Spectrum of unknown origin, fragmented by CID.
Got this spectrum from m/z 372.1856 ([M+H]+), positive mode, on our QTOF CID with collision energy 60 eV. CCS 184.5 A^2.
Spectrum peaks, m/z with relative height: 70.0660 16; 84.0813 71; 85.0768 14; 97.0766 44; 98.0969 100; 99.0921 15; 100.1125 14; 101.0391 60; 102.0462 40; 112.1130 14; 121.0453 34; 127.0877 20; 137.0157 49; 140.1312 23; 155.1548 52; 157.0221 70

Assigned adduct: [M+H]+. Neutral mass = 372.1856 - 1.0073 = 371.1783 Da.
10 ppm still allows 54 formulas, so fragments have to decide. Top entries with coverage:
C18H27ClFN3O2 +2.0 ppm, 100%
C16H23F2N5O3 +3.8 ppm, 100%
C19H22FN5O2 +6.9 ppm, 100%
In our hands C18H27ClFN3O2 and C16H23F2N5O3 covered the product ions equally; we went with C18H27ClFN3O2 (+2.0 ppm, RDBE 6).
Assigned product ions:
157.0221 C8H7ClF+, loss of C10H21N3O2
155.1548 C9H19N2+, loss of C9H9ClFNO2
137.0157 C8H6Cl+, loss of C10H22FN3O2
98.0969 C6H12N+, loss of C12H16ClFN2O2
84.0813 C5H10N+, loss of C13H18ClFN2O2
Assign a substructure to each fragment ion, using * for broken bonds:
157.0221 *C(C)c1c(F)cccc1Cl
155.1548 *N1CCN(CC(*)(C)C)C(C)C1
137.0157 *c1cccc(Cl)c1C(*)C
Record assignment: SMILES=CC(NC(=O)N1CCN(CC(C)(C)O)C(C)C1)c1c(F)cccc1Cl; formula=C18H27ClFN3O2
